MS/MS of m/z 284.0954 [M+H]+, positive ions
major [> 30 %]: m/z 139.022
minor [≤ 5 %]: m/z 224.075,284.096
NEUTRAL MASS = 283.0878
FORMULA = C13H17NO4S
SMILES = C1OCCN(C(=O)c2csc(C)c2C)C1CC(=O)O
INSTRUMENT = Bruker timsTOF Pro 2
COLLISION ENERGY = 20 eV
CCS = 161.0
